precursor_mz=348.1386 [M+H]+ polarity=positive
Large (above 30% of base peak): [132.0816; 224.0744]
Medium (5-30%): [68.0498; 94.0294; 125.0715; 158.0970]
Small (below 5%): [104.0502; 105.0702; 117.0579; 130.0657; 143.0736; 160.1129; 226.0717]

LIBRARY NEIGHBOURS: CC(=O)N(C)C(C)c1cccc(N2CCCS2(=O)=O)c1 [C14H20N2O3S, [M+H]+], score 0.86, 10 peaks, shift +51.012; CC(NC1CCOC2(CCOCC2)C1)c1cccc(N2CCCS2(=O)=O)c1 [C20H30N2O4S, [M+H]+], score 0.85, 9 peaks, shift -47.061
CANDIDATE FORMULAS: C9H23ClFN7O2S (+1.9 ppm), C17H21N3O3S (+2.8 ppm), C13H21N3O8 (-4.4 ppm); 72 CHNOPSFCl formulas within 10 ppm
FORMULA: C17H21N3O3S
PRECURSOR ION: C17H22N3O3S+
FRAGMENTS: 224.0744 C11H14NO2S+, 158.0970 C11H12N+, 132.0816 C9H10N+, 125.0715 C6H9N2O+, 94.0294 C5H4NO+
SMILES: CC(c1cccc(N2CCCS2(=O)=O)c1)N(C)C(=O)c1ccc[nH]1
INSTRUMENT: Bruker timsTOF Pro 2
COLLISION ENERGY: 40 eV
CCS: 172.8
